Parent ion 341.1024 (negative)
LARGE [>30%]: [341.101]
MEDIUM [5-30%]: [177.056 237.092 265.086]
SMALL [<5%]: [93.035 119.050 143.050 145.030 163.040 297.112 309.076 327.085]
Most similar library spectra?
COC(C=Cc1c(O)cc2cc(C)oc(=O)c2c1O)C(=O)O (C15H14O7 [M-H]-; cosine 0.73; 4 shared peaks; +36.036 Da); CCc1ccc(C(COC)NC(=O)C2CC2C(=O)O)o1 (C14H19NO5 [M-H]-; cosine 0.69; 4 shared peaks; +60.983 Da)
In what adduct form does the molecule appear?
[M-H]-
Possible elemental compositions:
C11H22N2O8S (0.0 ppm), C19H18O6 (-1.9 ppm), C15H20ClFN4S (+4.5 ppm), C10H12F2N10O2 (-4.7 ppm), C12H23O9P (+5.0 ppm); 43 CHNOPSFCl formulas within 5 ppm
Provide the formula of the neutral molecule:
C19H18O6
Assigned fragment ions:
309.076 C18H13O5-; 297.112 C18H17O4-; 265.086 C17H13O3-; 237.092 C16H13O2-; 177.056 C10H9O3-; 143.050 C10H7O-; 93.035 C6H5O-
Class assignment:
1-hydroxy-2-unsubstituted benzenoids
Moieties:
carboxylic acid, ester, phenol, methoxy, benzene ring
Deduced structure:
COC(=O)C1C(c2ccc(O)cc2)C(C(=O)O)C1c1ccc(O)cc1
MS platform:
Orbitrap ID-X
CE:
NCE 20%
